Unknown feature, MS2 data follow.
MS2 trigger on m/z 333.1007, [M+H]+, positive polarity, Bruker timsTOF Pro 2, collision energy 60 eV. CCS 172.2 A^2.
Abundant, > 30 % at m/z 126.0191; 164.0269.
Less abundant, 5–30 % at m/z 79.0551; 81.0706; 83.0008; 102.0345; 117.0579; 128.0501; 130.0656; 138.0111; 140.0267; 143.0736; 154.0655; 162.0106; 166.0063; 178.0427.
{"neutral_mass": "332.0928", "precursor_ion": "C17H18ClN2O3+", "fragments": "178.0427 C10H9ClN+, 166.0063 C8H5ClNO+, 164.0269 C9H7ClN+, 143.0736 C10H9N+, 126.0191 C5H4NO3+", "formula": "C17H17ClN2O3", "rdbe": "10", "groups": "amide, methoxy, benzene ring, aryl chloride", "smiles": "COc1cc(C(=O)N2CC3(CCCC3)c3cccc(Cl)c32)on1"}
